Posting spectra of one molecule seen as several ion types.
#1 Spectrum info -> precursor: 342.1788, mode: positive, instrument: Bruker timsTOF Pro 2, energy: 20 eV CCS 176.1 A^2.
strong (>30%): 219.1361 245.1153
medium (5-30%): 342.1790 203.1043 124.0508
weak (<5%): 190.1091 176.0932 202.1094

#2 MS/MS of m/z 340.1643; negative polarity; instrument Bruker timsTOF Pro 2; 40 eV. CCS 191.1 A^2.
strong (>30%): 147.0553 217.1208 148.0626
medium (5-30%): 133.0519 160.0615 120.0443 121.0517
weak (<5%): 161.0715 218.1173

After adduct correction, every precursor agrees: 341.1715 from 342.1788 as [M+H]+, 341.1716 from 340.1643 as [M-H]-.
FORMULA	C15H19N9O
FRAGMENTS	from the [M+H]+ precursor, 245.1153 C11H13N6O+; 219.1361 C10H15N6+; 203.1043 C9H11N6+; 124.0508 C5H6N3O+
NAME	N-(1-methyl-1H-pyrazol-4-yl)-4-{2-methyl-[1,2,4]triazolo[1,5-a]pyrazin-5-yl}piperazine-1-carboxamide
SMILES	c1nn(C)cc1NC(=O)N1CCN(c2cncc3nc(C)nn23)CC1
